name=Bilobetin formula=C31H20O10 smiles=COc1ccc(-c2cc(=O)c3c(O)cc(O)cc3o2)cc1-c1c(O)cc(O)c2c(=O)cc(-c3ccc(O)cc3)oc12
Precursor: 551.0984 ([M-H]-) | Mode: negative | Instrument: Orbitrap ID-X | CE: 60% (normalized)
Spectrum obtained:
S 30-100%	374.0421, 401.0295, 151.0028 [C7H3O4-], 367.0601, 117.0339 [C8H5O-], 519.0716 [C30H15O9-]
M 5-30%	107.0132, 389.0659, 357.0394 [C21H9O6-], 451.0819, 65.0026, 423.0868
